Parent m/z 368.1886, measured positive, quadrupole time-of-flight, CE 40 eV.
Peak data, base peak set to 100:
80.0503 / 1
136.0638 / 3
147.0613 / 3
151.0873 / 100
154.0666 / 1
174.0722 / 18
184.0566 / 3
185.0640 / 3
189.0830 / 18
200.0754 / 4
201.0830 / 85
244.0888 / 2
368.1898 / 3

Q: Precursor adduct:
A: [M+H]+
Q: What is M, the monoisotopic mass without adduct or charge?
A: 367.1808
Q: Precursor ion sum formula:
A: C20H23FN5O+
Q: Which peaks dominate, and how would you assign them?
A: 201.0830 C12H10FN2+; 189.0830 C11H10FN2+; 151.0873 C8H11N2O+
Q: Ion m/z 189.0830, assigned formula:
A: C11H10FN2+
Q: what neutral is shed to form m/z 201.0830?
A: C8H13N3O
Q: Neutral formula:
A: C20H22FN5O
Q: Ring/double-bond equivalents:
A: 12
Q: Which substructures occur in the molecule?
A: amide, benzene ring, imidazole, pyrazole, aryl fluoride
Q: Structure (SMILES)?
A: O=C(c1cc(C(C)C)n(C)n1)N1CCc2c(ncn2-c2ccc(F)cc2)C1
